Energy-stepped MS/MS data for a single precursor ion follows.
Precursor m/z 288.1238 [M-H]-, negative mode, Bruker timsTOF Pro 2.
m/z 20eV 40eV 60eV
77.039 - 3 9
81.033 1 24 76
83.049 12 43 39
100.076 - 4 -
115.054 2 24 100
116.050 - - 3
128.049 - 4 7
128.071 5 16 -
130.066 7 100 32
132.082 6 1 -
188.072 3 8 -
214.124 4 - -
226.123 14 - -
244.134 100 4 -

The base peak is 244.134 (C15H18NO2-) when the collision energy is low and 115.054 (C9H7-) when it is high.
Q: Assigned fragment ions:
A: 244.134 C15H18NO2-; 226.123 C15H16NO-; 130.066 C9H8N-; 128.071 C6H10NO2-; 115.054 C9H7-; 83.049 C5H7O-; 81.033 C5H5O-
Q: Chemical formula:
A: C16H19NO4
Q: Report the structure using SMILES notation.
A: O=C(NC1(C(=O)O)CCc2ccccc21)C1CCCCO1
